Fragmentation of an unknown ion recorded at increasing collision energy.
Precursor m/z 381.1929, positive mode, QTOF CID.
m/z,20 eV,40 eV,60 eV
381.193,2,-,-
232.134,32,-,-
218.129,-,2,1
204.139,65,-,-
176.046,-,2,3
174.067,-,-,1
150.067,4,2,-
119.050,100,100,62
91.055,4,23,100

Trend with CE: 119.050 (C8H7O+) dominant early, 91.055 (C7H7+) dominant late.
Adduct	[M+H]+
Fragments	232.134 C14H18NO2+, 204.139 C13H18NO+, 119.050 C8H7O+, 91.055 C7H7+
Formula	C21H24N4O3
Smiles	Cc1ccccc1C(=O)NC(CC(C)C)C(=O)Nc1cnc2onc(C)c2c1
